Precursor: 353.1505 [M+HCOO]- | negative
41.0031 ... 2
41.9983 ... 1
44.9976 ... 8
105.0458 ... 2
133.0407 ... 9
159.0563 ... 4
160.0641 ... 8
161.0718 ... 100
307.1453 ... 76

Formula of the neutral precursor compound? C19H20N2O2
Deduce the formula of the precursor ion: C20H21N2O4-
Which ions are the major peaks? 307.1453 C19H19N2O2-; 161.0718 C9H9N2O-; 160.0641 C9H8N2O-; 159.0563 C9H7N2O-; 133.0407 C7H5N2O-
Neutral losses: CH2O2 (formic acid from the adduct) to 307.1453
What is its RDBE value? 11
Which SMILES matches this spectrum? O=C(CCCc1ccccc1)Nc1ccc2c(c1)CCC(=O)N2
Instrument: Orbitrap ID-X, MSn scans merged into one pseudo-MS2
Energy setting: NCE 15/20/40/60 merged
